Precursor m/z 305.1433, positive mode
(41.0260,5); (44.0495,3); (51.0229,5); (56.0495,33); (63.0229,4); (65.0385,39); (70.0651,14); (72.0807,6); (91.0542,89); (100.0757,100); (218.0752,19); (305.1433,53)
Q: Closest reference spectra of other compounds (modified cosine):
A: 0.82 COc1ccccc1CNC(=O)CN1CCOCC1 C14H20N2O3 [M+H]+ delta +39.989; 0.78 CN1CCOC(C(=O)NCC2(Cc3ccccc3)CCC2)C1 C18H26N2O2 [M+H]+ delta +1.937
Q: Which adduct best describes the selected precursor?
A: [M+H]+
Q: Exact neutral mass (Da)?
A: 304.1358
Q: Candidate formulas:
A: C16H26Cl2O (-0.2 ppm), C15H20N4OS (+0.8 ppm), C11H23ClF2N2O3 (-1.7 ppm), C13H22FN2O3P (+2.7 ppm), C9H23Cl2FN6 (+4.9 ppm); 15 CHNOPSFCl formulas within 5 ppm
Q: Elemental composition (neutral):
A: C15H20N4OS
Q: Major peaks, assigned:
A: 100.0757 C5H10NO+; 91.0542 C7H7+; 65.0385 C5H5+
Q: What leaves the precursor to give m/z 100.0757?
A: C10H11N3S
Q: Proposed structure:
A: Cn1c(CN2CCOCC2)nnc1SCc1ccccc1
Q: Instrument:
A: Orbitrap ID-X, MSn scans merged into one pseudo-MS2
Q: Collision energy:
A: stepped or merged NCE 20/30/40/60
